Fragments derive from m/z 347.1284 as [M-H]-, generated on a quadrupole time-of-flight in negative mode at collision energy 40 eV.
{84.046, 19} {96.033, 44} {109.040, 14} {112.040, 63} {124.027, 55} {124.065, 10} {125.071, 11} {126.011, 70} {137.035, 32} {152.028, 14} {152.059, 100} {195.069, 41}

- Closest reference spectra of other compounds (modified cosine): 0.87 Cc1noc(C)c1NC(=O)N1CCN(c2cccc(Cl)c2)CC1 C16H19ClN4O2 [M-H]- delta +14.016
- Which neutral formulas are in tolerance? C17H21ClN4O2 (+1.1 ppm), C11H21F4N4O2P (+5.3 ppm), C18H16N6O2 (+6.3 ppm), C12H21FN6O3S (-6.6 ppm), C12H23F3N2O4S (+7.5 ppm); 81 CHNOPSFCl formulas within 10 ppm
- Molecular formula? C17H21ClN4O2
- Peak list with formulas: 195.069 C10H12ClN2-, 152.028 C8H7ClN-, 137.035 C6H5N2O2-, 126.011 C6H5ClN-, 84.046 C4H6NO-
- Please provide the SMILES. CCc1onc(C)c1NC(=O)N1CCN(c2ccccc2Cl)CC1
